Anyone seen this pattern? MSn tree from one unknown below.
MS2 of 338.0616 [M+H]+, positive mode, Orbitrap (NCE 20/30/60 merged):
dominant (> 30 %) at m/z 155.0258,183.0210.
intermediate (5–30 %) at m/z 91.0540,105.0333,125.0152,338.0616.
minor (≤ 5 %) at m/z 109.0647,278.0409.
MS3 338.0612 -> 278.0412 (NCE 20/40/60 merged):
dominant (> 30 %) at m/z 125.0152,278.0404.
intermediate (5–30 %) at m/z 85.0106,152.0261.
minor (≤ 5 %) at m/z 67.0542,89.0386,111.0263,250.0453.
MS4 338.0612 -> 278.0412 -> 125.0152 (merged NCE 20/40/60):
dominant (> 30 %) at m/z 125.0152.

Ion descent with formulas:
C16H17ClNO3S+ -(C2H4O2)-> C14H13ClNOS+ -(C7H7NOS)-> C7H6Cl+
FORMULA: C16H16ClNO3S
NAME: clopidogrel thiolactone
SMILES: C1C2=CC(=O)SC2CCN1C(C(=O)OC)c1ccccc1Cl
